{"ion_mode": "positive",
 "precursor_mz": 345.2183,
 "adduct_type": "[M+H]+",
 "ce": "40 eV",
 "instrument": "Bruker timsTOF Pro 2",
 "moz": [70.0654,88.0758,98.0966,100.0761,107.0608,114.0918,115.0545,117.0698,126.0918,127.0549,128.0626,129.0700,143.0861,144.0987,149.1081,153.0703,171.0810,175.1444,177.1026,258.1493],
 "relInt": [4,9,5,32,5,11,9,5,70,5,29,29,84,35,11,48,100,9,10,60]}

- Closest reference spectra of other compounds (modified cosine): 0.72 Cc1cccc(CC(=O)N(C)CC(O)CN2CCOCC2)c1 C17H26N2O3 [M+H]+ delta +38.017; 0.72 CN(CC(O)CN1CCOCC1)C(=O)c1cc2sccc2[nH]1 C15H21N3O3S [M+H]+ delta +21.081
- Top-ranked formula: C20H28N2O3
- SMILES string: CN(CC(O)CN1CCOCC1)C(=O)C1CC12CCc1ccccc12
